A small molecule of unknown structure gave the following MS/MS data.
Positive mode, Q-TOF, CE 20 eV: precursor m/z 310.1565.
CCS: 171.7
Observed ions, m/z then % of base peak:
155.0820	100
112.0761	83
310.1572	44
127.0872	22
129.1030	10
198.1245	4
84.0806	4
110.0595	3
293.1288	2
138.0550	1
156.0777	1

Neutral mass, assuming [M+H]+: 310.1565 - 1.0073 = 309.1492 Da.
Mass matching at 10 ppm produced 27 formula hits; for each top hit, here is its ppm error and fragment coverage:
C15H20FN3O3 +1.1 ppm, 98%
C9H21FN7O2P +4.5 ppm, 100%
C18H19N3O2 +4.8 ppm, 99%
C8H17F2N9O2 +6.1 ppm, 100%
C10H23N5O4S +6.9 ppm, 99%
C15H20FN3O3 and C8H17F2N9O2 explain the fragments about equally well. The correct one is C15H20FN3O3 (+1.1 ppm, RDBE 7).
Can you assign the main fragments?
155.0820 C7H11N2O2+, loss of C8H10FNO
129.1030 C6H13N2O+, loss of C9H8FNO2
127.0872 C6H11N2O+, loss of C9H10FNO2
112.0761 C6H10NO+, loss of C9H11FN2O2
110.0595 C6H8NO+, loss of C9H13FN2O2
84.0806 C5H10N+, loss of C10H11FN2O3; tetrahydropyridinium (piperidine type)
Pretty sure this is NC(=O)C1CCN(C(=O)NCCOc2ccc(F)cc2)CC1 - formula checks out as C15H20FN3O3.
